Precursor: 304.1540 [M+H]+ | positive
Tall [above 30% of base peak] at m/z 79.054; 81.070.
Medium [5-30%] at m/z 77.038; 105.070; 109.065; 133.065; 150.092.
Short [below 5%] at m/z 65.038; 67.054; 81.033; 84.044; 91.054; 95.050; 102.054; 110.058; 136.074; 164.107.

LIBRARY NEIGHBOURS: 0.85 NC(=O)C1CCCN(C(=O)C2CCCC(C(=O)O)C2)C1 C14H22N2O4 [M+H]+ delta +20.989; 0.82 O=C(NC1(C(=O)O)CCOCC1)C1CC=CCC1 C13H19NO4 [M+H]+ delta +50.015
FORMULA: C17H21NO4
DIAGNOSTIC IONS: 77.038 = phenyl
NAME: 2-({[1,1'-bi(cyclopropane)]-2-yl}formamido)-2-methyl-3-phenoxypropanoic acid
SMILES: CC(COc1ccccc1)(NC(=O)C1CC1C1CC1)C(=O)O
INSTRUMENT: Bruker timsTOF Pro 2
COLLISION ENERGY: 40 eV
CCS: 176.5
